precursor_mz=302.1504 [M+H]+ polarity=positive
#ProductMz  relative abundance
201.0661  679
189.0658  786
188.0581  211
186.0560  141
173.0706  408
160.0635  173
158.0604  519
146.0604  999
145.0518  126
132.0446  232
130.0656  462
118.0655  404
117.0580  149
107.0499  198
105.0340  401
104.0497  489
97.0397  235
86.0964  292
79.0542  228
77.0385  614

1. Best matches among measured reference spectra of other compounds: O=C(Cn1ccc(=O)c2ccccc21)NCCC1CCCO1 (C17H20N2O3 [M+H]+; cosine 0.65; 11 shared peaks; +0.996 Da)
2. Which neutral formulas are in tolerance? C16H19N3O3 (+1.6 ppm), C11H20ClN7O (+4.4 ppm), C11H19F4N3O2 (+5.9 ppm), C14H16FN7 (-6.6 ppm), C11H25FNO5P (-7.7 ppm); 31 CHNOPSFCl formulas within 10 ppm
3. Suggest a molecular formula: C16H19N3O3
4. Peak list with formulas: 201.0661 C11H9N2O2+, 189.0658 C10H9N2O2+, 146.0604 C9H8NO+
5. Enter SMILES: C(Oc1cccc(Oc2ncccn2)c1)C(=O)NCC(C)C
6. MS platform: Bruker timsTOF Pro 2
7. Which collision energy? 40 eV
8. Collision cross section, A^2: 167.6
